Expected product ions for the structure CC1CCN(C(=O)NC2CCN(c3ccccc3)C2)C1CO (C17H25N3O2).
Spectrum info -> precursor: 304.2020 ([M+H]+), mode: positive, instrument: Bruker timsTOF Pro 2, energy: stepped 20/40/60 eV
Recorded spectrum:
77.0392	11	C6H5+
81.0705	13	C6H9+
104.0499	14	C7H6N+
116.1074	90	C6H14NO+
144.0812	14	C10H10N+
146.0967	57	C10H12N+
189.1025	100	C11H13N2O+
304.2024	81	C17H26N3O2+
